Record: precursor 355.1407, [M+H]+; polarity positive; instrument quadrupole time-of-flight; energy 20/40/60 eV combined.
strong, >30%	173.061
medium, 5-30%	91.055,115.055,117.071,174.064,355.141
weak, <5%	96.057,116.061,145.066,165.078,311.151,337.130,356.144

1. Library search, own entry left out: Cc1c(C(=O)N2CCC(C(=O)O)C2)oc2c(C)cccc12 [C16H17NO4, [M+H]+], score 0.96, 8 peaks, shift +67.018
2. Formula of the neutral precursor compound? C18H18N4O4
3. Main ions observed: 311.151 C17H19N4O2+; 173.061 C11H9O2+; 117.071 C9H9+; 115.055 C9H7+
4. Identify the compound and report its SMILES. Cc1cc2occ(C(=O)N3Cc4nnc(C)n4CC3C(=O)O)c2cc1C
5. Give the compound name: 7-(5,6-dimethyl-1-benzofuran-3-carbonyl)-3-methyl-5H,6H,7H,8H-[1,2,4]triazolo[4,3-a]pyrazine-6-carboxylic acid
